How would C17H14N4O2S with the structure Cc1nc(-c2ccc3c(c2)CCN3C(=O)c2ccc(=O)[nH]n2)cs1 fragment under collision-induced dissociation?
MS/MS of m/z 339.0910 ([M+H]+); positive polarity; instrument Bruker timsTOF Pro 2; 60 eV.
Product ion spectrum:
- Major: 216.071 215.065 175.046 174.038 130.066
- Moderate: 176.034 173.030 147.027 143.074 132.082 123.020 95.025
CCS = 187.1
